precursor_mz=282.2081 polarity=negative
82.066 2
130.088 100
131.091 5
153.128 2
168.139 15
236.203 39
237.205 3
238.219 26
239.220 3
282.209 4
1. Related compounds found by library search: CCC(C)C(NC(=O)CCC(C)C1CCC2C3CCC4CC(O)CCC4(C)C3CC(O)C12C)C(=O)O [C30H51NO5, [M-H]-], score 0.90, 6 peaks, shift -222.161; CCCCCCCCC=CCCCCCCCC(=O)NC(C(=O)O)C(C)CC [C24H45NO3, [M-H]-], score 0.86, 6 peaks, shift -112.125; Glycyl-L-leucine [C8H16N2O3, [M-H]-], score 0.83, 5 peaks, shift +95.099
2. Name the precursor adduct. [M-H]-
3. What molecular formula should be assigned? C16H29NO3
4. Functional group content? carboxylic acid, amide
5. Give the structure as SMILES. CC(C)CC(NC(=O)C1CCC(C(C)C)CC1)C(=O)O
6. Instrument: Bruker timsTOF Pro 2
7. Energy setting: 40 eV
8. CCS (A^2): 182.8
